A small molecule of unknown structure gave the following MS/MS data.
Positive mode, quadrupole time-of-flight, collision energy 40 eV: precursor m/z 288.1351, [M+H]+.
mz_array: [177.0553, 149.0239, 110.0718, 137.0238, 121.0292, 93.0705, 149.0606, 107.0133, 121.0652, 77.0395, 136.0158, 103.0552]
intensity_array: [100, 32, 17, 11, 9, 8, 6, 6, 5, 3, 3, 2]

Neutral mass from [M+H]+: 288.1351 - 1.0073 = 287.1278 Da.
Exam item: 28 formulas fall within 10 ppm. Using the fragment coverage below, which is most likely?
C8H17N9OS +0.5 ppm, 100%
C12H18FN3O4 -1.1 ppm, 100%
C15H17N3O3 +2.9 ppm, 100%
C10H18ClN7O +5.9 ppm, 100%
Parsimony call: C15H17N3O3 (+2.9 ppm, RDBE 9) beats C8H17N9OS, which covers the fragments equally but needs more heteroatom kinds.
Sub-formulas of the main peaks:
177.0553 C10H9O3+, loss of C5H9N3
149.0606 C9H9O2+, loss of C6H9N3O
149.0239 C8H5O3+, loss of C7H13N3
137.0238 C7H5O3+, loss of C8H13N3
121.0652 C8H9O+, loss of C7H9N3O2
121.0292 C7H5O2+, loss of C8H13N3O
110.0718 C5H8N3+, loss of C10H10O3
107.0133 C6H3O2+, loss of C9H15N3O
93.0705 C7H9+, loss of C8H9N3O3
Substructures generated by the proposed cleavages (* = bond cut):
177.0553 *C(=O)c1ccc2c(c1)OCCCO2
149.0606 *c1ccc2c(c1)OCCCO2
110.0718 *N(C)c1cnn(C)c1
Candidate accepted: CN(C(=O)c1ccc2c(c1)OCCCO2)c1cnn(C)c1, C15H17N3O3.
